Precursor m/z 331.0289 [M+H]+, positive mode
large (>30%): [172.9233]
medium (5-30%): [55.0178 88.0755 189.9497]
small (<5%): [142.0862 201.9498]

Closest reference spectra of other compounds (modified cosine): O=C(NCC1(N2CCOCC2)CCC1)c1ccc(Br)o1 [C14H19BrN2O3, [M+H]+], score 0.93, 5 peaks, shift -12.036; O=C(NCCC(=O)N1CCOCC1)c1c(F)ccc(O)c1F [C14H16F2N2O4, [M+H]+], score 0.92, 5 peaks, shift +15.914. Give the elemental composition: C12H15BrN2O4. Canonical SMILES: O=C(NCCC(=O)N1CCOCC1)c1ccc(Br)o1. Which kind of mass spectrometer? Orbitrap ID-X. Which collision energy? NCE 60%.
